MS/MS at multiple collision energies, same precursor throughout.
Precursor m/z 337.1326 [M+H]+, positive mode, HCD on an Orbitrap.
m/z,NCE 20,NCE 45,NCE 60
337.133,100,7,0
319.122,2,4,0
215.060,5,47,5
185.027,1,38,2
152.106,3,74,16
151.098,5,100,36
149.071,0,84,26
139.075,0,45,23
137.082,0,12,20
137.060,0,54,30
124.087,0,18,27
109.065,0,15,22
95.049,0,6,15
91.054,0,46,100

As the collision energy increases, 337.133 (C15H21N4O3S+) gives way to 91.054 (C7H7+) as the dominant ion.
fragments: 215.060 C7H11N4O2S+; 185.027 C8H9O3S+; 152.106 C7H12N4+; 151.098 C7H11N4+; 137.082 C6H9N4+; 124.087 C6H10N3+; 109.065 C7H9O+; 91.054 C7H7+
formula: C15H20N4O3S
smiles: c1cnc(CNS(=O)(=O)c2ccc(OC)c(C)c2)nc1N(C)C
